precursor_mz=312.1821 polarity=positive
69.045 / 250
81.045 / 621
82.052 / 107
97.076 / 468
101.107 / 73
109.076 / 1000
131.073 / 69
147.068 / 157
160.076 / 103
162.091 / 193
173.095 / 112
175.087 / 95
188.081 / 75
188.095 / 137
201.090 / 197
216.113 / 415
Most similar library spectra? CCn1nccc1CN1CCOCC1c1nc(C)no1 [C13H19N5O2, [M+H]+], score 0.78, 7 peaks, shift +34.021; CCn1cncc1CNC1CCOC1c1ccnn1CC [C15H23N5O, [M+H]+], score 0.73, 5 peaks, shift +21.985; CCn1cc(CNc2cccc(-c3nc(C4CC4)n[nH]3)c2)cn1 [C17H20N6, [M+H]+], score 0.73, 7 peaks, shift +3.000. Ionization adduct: [M+H]+. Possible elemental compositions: C17H21N5O (+0.7 ppm), C13H26FNO6 (+1.3 ppm), C9H25N7O3S (+2.8 ppm), C12H21F4N5 (+4.9 ppm); 10 CHNOPSFCl formulas within 5 ppm. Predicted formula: C17H21N5O. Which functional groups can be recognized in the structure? methoxy, benzene ring, imidazole. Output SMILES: CCn1ccnc1CNc1ncc(-c2ccc(OC)cc2)n1C. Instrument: Orbitrap ID-X. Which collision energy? NCE 60.
